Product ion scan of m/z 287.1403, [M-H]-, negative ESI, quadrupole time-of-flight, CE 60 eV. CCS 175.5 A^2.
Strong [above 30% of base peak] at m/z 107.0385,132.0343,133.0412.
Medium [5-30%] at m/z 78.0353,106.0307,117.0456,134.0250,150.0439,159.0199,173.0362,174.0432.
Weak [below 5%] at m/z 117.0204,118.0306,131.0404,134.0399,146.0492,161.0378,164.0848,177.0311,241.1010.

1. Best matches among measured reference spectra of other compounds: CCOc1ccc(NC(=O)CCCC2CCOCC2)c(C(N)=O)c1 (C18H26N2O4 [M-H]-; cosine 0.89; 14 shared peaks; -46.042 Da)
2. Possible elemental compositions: C16H20N2O3 (+0.6 ppm), C9H20N8OS (-1.7 ppm), C10H21N6O2P (+4.2 ppm), C14H17FN6 (-8.0 ppm); 21 CHNOPSFCl formulas within 10 ppm
3. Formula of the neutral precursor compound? C16H20N2O3
4. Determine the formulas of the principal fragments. 173.0362 C9H5N2O2-; 159.0199 C8H3N2O2-; 150.0439 C7H6N2O2-; 134.0250 C7H4NO2-; 133.0412 C7H5N2O-; 132.0343 C7H4N2O-; 117.0456 C7H5N2-; 107.0385 C6H5NO-
5. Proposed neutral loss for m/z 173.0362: C7H14O
6. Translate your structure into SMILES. CCOc1ccc(NC(=O)CC2C=CCC2)c(C(N)=O)c1
7. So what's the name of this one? 2-[2-(cyclopent-2-en-1-yl)acetamido]-5-ethoxybenzamide
